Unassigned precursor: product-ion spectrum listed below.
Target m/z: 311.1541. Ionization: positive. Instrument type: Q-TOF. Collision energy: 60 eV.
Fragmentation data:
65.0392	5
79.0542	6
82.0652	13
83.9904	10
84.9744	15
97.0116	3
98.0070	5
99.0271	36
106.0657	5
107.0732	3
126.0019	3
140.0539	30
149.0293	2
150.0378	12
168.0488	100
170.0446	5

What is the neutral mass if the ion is [M+H]+? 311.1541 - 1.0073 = 310.1468 Da.
The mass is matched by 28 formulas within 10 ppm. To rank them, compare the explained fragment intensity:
C14H22N4O2S +1.5 ppm, 98%
C9H23ClN8S +4.3 ppm, 91%
C16H20F2N2O2 -7.9 ppm, 75%
C11H20F2N4O4 +5.0 ppm, 72%
C10H22N4O7 -6.5 ppm, 61%
Going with C14H22N4O2S here - most fragments fit it, +1.5 ppm off, RDBE 6.
MS2 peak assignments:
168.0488 C8H10NOS+, loss of C6H13N3O
150.0378 C8H8NS+, loss of C6H15N3O2
140.0539 C7H10NS+, loss of C7H13N3O2
98.0070 C4H4NS+, loss of C10H19N3O2
83.9904 C3H2NS+, loss of C11H21N3O2
82.0652 C5H8N+, loss of C9H15N3O2S
65.0392 C5H5+, loss of C9H18N4O2S
These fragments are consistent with {1-[2-(2-methylpropyl)-1,3-thiazole-4-carbonyl]piperidin-4-yl}urea, C14H22N4O2S (c1(C(=O)N2CCC(NC(N)=O)CC2)csc(CC(C)C)n1).
Closely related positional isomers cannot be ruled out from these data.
